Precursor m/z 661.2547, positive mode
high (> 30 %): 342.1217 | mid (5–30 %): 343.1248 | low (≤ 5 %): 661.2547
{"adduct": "[2M+Na]+", "neutral_mass": "319.1321", "formula": "C19H17N3O2", "instrument": "Bruker timsTOF Pro 2", "collision_energy": "20 eV", "ccs": "254.0"}
